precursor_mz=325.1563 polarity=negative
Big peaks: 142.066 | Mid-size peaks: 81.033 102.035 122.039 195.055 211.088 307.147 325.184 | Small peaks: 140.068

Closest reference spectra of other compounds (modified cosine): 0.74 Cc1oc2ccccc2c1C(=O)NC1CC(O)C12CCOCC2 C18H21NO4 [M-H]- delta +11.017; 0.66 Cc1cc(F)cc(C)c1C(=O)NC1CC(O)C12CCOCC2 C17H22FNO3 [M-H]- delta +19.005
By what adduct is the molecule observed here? [M-H]-
If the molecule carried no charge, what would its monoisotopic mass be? 326.1630
MolecularFormula: C19H22N2O3
Precursor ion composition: C19H21N2O3-
Determine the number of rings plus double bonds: 10
In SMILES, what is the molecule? N#Cc1cccc(C2(C(=O)NC3CC(O)C34CCOCC4)CC2)c1
Instrument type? Bruker timsTOF Pro 2
Collision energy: 40 eV
Collision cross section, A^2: 180.8
